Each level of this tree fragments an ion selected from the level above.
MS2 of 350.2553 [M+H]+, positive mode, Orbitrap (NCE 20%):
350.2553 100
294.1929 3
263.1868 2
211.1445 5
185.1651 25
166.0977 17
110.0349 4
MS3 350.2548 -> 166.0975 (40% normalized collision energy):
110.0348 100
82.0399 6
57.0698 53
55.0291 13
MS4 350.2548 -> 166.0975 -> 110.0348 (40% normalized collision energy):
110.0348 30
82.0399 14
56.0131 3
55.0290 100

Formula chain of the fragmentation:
C18H32N5O2+ -(C10H20N2O)-> C8H12N3O+ -(C4H8)-> C4H4N3O+
- Neutral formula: C18H31N5O2
- In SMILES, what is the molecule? CC(C)(C)n1cc(NC(=O)N2CCCC(CN3CCOCC3)C2)cn1
